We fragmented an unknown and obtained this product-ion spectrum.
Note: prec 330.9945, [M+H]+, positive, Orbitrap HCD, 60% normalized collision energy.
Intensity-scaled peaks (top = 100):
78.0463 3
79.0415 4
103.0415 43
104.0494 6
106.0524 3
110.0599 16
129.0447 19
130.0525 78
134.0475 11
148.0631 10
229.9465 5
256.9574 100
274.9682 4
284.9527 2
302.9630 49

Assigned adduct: [M+H]+. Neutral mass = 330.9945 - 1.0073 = 329.9872 Da.
The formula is C11H11IN2O2 (+2.1 ppm, RDBE 7).
Assign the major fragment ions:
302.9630 C9H8IN2O2+, loss of ethylene (C2H4)
274.9682 C8H8IN2O+, loss of C3H4O
256.9574 C8H6IN2+, loss of C3H6O2 (methyl acetate or propionic acid)
148.0631 C8H8N2O+, loss of C3H4IO
130.0525 C8H6N2+, loss of C3H6IO2
129.0447 C8H5N2+, loss of C3H7IO2
Fragment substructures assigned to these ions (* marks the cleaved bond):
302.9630 *OC(=O)c1nc2cc(C)ccn2c1I
256.9574 *c1nc2cc(C)ccn2c1I
130.0525 *c1nc2cc(C)ccn2c1*
129.0447 *c1nc2cc(C)ccn2c1*
ID: CCOC(=O)c1nc2cc(C)ccn2c1I  FORMULA: C11H11IN2O2
